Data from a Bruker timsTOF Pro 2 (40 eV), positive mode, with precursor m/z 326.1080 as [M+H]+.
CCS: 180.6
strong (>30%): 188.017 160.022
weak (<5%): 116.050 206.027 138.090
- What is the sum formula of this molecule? C16H15N5OS
- Suggested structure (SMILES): Cc1nnc2n1CCN(C(=O)c1csc(-c3ccccc3)n1)C2
